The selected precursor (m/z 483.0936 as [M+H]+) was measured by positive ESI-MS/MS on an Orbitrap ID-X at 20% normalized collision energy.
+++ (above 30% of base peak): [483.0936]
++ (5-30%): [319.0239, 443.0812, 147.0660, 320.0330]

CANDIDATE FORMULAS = C23H14ClF3N6O (-1.3 ppm), C13H25F2N4O7PS2 (-1.5 ppm), C19H20F5N2O3PS (+2.2 ppm), C21H21F2N2O5PS (-2.8 ppm); 247 CHNOPSFCl formulas within 5 ppm
FORMULA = C23H14ClF3N6O
FRAGMENTS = 443.0812 C23H13ClFN6O+; 319.0239 C16H7ClF3N2+; 147.0660 C7H7N4+
SMILES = [O-][n+]1cccc(-c2nc3c(Cl)cccc3cc2C(Nc2ncnc3cccnc23)C(F)(F)F)c1
NAME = Seletalisib
